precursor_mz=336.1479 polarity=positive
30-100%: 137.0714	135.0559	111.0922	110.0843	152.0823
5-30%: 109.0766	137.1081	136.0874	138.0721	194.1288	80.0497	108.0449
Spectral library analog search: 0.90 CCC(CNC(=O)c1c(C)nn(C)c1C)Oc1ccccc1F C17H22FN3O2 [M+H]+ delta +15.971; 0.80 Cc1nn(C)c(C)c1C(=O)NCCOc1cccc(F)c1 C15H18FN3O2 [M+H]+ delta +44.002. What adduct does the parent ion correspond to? [M+H]+. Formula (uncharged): C17H22ClN3O2. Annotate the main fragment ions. 152.0823 C7H10N3O+, 137.0714 C7H9N2O+, 135.0559 C7H7N2O+, 111.0922 C6H11N2+, 110.0843 C6H10N2+. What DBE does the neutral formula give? 8. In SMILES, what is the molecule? CCC(CNC(=O)c1c(C)nn(C)c1C)Oc1ccccc1Cl. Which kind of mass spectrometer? Bruker timsTOF Pro 2. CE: 60 eV. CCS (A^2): 180.7.
